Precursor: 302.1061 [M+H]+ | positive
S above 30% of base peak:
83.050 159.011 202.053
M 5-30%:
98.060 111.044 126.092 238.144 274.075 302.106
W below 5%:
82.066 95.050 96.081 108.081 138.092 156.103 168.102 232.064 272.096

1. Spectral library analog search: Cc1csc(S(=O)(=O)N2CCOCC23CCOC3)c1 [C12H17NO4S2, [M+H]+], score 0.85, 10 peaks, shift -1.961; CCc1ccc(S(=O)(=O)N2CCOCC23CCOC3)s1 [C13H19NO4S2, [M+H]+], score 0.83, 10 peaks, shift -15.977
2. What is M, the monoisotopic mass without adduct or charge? 301.0984
3. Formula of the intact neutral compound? C13H19NO5S
4. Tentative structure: Cc1cc(S(=O)(=O)N2CCOCC23CCOC3)c(C)o1
5. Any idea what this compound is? 6-[(2,5-dimethylfuran-3-yl)sulfonyl]-2,9-dioxa-6-azaspiro[4.5]decane
6. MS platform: Bruker timsTOF Pro 2
7. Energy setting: 20 eV
8. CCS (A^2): 160.4
